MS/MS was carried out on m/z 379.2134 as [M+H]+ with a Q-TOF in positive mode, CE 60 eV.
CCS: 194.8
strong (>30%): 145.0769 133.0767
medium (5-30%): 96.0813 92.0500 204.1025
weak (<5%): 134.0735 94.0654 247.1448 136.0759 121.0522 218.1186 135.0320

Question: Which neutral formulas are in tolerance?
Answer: C22H26N4O2 (+1.4 ppm), C19H30N4O2S (-7.5 ppm), C27H26N2 (-9.2 ppm); 52 CHNOPSFCl formulas within 10 ppm
Question: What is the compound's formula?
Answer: C22H26N4O2
Question: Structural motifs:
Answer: amide, methoxy, tertiary amine, benzene ring, pyridine, piperidine, imidazole
Question: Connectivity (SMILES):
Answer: C(c1cnc2ccc(C)cn12)N1CCC(C(=O)Nc2ccccc2OC)CC1
